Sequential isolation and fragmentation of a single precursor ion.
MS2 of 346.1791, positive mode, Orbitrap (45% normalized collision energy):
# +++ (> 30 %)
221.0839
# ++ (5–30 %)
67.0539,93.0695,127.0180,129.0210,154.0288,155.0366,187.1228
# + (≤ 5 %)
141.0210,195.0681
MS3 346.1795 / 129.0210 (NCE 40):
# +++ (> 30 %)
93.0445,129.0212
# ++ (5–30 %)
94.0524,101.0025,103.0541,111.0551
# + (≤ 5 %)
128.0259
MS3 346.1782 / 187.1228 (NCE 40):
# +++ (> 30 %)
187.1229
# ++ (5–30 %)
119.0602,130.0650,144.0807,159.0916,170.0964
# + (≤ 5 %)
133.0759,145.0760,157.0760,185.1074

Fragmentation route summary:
C18H25ClN5+, minus C13H19N3 gives C5H6ClN2+
C18H25ClN5+, minus C6H10ClN3 gives C12H15N2+
{"adduct": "[M+H]+", "formula": "C18H24ClN5", "smiles": "CC(C)(C)c1cn(C2CC3CCC(C2)N3c2ccncc2Cl)nn1"}
